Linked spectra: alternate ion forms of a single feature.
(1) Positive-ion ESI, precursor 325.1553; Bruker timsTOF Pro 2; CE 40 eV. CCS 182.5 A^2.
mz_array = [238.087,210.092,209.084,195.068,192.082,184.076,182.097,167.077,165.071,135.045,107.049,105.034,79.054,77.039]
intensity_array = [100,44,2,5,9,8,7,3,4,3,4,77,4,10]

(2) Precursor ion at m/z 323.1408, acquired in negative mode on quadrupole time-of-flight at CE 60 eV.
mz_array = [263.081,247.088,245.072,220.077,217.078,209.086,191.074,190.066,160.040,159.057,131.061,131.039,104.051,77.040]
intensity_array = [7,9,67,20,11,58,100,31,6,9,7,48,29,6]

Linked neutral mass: 324.1480 from 325.1553 as [M+H]+; 324.1481 from 323.1408 as [M-H]-
FORMULA: C19H20N2O3
FRAGMENTS: from the [M+H]+ precursor, 238.087 C15H12NO2+; 210.092 C14H12NO+; 192.082 C14H10N+; 105.034 C7H5O+; 77.039 C6H5+
SMILES: COC1CN(C(=O)c2ccc(C)c(NC(=O)c3ccccc3)c2)C1
NAME: N-[5-(3-methoxyazetidine-1-carbonyl)-2-methylphenyl]benzamide
